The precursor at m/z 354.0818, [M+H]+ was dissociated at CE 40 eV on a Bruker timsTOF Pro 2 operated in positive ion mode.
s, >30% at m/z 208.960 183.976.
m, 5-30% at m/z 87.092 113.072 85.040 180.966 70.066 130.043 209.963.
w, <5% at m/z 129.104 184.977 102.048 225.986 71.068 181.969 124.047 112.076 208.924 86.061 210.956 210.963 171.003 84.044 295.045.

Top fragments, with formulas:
208.960 C9H6BrO+; 183.976 C7H7BrN+; 180.966 C8H6Br+; 130.043 C9H6O+; 113.072 C5H9N2O+; 87.092 C4H11N2+; 85.040 C3H5N2O+; 70.066 C4H8N+
Neutral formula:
C15H20BrN3O2
Structure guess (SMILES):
CC(=O)NC(CC(=O)N1CCC(N)C1)c1ccc(Br)cc1
